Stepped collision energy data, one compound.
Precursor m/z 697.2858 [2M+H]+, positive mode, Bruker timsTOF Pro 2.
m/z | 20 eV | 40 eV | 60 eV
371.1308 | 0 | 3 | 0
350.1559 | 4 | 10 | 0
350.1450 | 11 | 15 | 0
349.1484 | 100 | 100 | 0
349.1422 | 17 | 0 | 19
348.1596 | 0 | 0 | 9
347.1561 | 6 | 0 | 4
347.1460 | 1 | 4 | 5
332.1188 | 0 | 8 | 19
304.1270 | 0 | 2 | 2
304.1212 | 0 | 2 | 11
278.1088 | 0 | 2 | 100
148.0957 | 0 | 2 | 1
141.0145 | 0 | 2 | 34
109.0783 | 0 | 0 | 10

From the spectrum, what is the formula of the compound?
C17H18F2N4O2
Deduced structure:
Cc1c(C2CN(C(=O)c3c(F)cccc3F)CC2C(N)=O)cnn1C
